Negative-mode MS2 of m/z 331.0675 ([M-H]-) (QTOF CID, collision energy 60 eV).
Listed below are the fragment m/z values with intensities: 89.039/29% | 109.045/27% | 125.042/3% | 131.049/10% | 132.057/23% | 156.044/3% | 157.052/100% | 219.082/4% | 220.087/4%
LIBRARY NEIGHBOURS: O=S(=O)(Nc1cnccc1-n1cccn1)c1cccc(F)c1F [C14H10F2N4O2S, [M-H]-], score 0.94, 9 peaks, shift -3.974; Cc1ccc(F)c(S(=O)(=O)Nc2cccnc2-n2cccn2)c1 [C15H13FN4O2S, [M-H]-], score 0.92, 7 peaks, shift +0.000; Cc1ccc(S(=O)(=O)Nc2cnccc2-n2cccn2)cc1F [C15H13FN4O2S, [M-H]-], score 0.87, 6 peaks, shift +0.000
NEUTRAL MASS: 332.0743
CANDIDATE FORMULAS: C9H21ClN4O3S2 (+1.3 ppm), C15H13FN4O2S (+1.4 ppm), C8H18FN4O5PS (+8.5 ppm), C11H15F3O8 (+8.7 ppm), C12H14ClF5N2O (+9.9 ppm); 90 CHNOPSFCl formulas within 10 ppm
FORMULA: C15H13FN4O2S
FRAGMENTS: 157.052 C8H5N4-; 109.045 C7H6F-; 89.039 C7H5-
GROUPS: sulfonamide; benzene ring; pyridine; pyrazole; aryl fluoride
SMILES: Cc1ccc(S(=O)(=O)Nc2cnccc2-n2cccn2)c(F)c1
